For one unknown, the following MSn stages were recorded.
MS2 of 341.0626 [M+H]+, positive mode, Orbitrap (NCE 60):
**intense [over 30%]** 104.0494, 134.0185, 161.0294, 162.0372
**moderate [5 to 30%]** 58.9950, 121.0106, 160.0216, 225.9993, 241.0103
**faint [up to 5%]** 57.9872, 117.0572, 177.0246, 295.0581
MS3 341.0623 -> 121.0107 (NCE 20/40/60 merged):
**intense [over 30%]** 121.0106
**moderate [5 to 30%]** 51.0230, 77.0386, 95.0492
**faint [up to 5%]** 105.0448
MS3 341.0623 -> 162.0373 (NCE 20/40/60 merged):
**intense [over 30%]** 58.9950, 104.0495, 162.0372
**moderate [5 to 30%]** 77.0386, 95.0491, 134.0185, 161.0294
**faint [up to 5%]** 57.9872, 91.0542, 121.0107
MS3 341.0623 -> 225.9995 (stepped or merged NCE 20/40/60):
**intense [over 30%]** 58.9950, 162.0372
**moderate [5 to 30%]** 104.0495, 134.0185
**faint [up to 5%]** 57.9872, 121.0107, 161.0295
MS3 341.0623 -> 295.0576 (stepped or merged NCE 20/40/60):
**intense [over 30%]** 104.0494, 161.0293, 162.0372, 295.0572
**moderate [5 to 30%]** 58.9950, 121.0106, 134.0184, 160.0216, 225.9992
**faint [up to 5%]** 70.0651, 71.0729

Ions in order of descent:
C14H17N2O4S2+ -(C5H9NO4S)-> C9H8NS+
C14H17N2O4S2+ -(C5H9NO2)-> C9H8NO2S2+
C14H17N2O4S2+ -(CH2O2)-> C13H15N2O2S2+
- What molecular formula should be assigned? C14H16N2O4S2
- Structure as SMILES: CC(C)C(NS(=O)(=O)c1cnc(-c2ccccc2)s1)C(=O)O
